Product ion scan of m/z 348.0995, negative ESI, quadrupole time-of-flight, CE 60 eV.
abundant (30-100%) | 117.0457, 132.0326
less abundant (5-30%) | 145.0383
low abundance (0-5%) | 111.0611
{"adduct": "[M-H]-", "formula": "C19H15N3O4", "precursor_ion": "C19H14N3O4-", "fragments": "132.0326 C7H4N2O-; 117.0457 C7H5N2-", "smiles": "c12ccccc1NC(=O)CN2C(=O)c1ccc(N2C(=O)CCC2=O)cc1"}
